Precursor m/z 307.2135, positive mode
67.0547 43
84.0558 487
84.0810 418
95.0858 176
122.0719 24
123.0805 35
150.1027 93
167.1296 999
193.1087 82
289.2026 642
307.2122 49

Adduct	[M+H]+
Neutral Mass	306.2056
Candidate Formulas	C16H26N4O2 (+2.1 ppm), C14H31N2O3P (-3.3 ppm), C11H27ClN8 (+4.9 ppm), C9H23FN10O (+7.2 ppm), C11H24F2N8 (-9.7 ppm); 11 CHNOPSFCl formulas within 10 ppm
Formula	C16H26N4O2
Precursor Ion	C16H27N4O2+
Diagnostic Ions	84.0810 = tetrahydropyridinium (piperidine type)
Smiles	Cc1nc(C2CCCCN2C(=O)CC2(O)CCCCC2)n[nH]1
Instrument	Bruker timsTOF Pro 2
Collision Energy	stepped 20/40/60 eV
Ccs	174.0
